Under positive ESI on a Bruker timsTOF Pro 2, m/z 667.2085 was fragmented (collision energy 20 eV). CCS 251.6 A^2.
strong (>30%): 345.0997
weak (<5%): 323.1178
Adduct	[2M+Na]+
Neutral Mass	322.1100
Formula	C14H18N4O3S
